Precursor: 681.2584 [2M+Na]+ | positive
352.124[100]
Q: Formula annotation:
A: C18H17F2N3O
Q: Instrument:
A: Bruker timsTOF Pro 2
Q: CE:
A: 20 eV
Q: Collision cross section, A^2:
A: 238.6
